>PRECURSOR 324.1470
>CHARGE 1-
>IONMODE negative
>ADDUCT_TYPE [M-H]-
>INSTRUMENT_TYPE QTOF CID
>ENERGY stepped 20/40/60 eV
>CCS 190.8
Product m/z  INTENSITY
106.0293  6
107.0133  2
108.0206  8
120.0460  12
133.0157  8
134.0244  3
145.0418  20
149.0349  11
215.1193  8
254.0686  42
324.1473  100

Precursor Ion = C17H18N5O2-
Formula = C17H19N5O2
Groups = aniline nitrogen; benzene ring; pyrazole; pyrimidine
Smiles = c1(CNc2nc(=O)c3cn[nH]c3[nH]2)ccc(OC2CCCC2)cc1
